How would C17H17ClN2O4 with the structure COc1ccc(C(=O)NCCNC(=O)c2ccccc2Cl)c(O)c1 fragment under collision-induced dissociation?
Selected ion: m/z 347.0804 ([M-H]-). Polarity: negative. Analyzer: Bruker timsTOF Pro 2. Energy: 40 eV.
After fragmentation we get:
- Tall, 30-100%: 108.022,135.009 [C7H3O3-],136.016,148.040 [C8H6NO2-],151.027,166.051 [C8H8NO3-],177.043,192.066 [C10H10NO3-]
CCS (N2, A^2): 183.7
